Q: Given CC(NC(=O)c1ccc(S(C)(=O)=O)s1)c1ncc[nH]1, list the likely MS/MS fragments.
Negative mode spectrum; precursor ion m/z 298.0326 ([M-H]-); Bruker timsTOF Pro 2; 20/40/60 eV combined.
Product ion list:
|mz|I|Ion|
|---|---|---|
|203.980|100|C6H6NO3S2-|
|160.974|83|C5H5O2S2-|
|80.980|24|C4HS-|
|298.032|16|C11H12N3O3S2-|
|218.039|14|C10H8N3OS-|
|78.986|11|CH3O2S-|
|93.046|8|C5H5N2-|
|202.007|5|C9H4N3OS-|
|97.983|5||
|203.015|3||
CCS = 167.2
